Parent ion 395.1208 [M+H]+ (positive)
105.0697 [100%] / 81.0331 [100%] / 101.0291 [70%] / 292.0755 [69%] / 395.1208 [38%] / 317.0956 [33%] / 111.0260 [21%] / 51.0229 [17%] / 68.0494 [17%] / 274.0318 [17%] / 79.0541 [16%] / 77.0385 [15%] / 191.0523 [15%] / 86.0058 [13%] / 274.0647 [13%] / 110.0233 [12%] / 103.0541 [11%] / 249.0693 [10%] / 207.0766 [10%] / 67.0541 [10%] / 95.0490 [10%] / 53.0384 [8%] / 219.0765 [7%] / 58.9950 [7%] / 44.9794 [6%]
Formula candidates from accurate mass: C13H19FN4O9 (-0.2 ppm), C17H22N4O3S2 (+0.5 ppm), C12H14F4N8O3 (+2.6 ppm), C12H22F3N2O7P (+4.7 ppm); 96 CHNOPSFCl formulas within 5 ppm
State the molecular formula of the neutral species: C17H22N4O3S2
Telltale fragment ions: 77.0385 = phenyl
What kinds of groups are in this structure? amide, sulfonamide, thioether, benzene ring, pyrazole
Structure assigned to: 1-METHYL-N-(2-PHENYLETHYL)-3-(THIOMORPHOLINE-4-SULFONYL)-1H-PYRAZOLE-4-CARBOXAMIDE
Inferred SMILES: Cn1cc(C(=O)NCCc2ccccc2)c(S(=O)(=O)N2CCSCC2)n1
MS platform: Orbitrap ID-X, MSn scans merged into one pseudo-MS2
Which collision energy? NCE 20/30/40/60 merged
